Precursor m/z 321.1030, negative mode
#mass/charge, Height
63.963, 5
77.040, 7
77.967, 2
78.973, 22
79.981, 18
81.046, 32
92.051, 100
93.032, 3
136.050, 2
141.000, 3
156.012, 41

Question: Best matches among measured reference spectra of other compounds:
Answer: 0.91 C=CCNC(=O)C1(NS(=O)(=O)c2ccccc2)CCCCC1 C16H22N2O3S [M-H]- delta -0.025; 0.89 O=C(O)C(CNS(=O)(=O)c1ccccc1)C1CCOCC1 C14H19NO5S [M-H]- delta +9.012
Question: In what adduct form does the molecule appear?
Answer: [M-H]-
Question: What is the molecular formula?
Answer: C14H18N4O3S
Question: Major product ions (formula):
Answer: 156.012 C6H6NO2S-, 141.000 C6H5O2S-, 81.046 C4H5N2-, 79.981 H2NO2S-, 78.973 HNO2S-, 77.040 C6H5-, 63.963 O2S-
Question: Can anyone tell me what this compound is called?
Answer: 3-benzenesulfonamido-N-[(1-methyl-1H-pyrazol-4-yl)methyl]propanamide
Question: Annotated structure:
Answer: Cn1cc(CNC(=O)CCNS(=O)(=O)c2ccccc2)cn1
Question: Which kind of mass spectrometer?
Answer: Bruker timsTOF Pro 2
Question: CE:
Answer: 60 eV
Question: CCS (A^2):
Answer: 173.4
